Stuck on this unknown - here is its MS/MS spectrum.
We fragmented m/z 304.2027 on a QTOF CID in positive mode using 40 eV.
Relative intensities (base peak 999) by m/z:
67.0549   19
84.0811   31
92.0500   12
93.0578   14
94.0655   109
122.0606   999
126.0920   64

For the [M+H]+ case the neutral comes to 304.2027 - 1.0073 = 303.1954 Da.
The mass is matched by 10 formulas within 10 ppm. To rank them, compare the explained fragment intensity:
C10H25N9S +0.2 ppm, 100%
C17H25N3O2 +2.5 ppm, 100%
C10H22FN9O +7.5 ppm, 100%
C12H23F2N7 -9.5 ppm, 100%
C12H26ClN7 +5.3 ppm, 99%
No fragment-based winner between C17H25N3O2 and C10H25N9S; C17H25N3O2 is assigned (+2.5 ppm, RDBE 7).
Interpreting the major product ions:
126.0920 C7H12NO+, loss of C10H14N2O
122.0606 C7H8NO+, loss of C10H18N2O
94.0655 C6H8N+, loss of C11H18N2O2
84.0811 C5H10N+, loss of C12H16N2O2
Candidate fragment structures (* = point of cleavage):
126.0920 *C(*)CN(C(C)=O)C1CC1
122.0606 *Cc1ccc(OC)nc1
The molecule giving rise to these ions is COc1ccc(CN2CCCC2CN(C(C)=O)C2CC2)cn1 (C17H25N3O2).
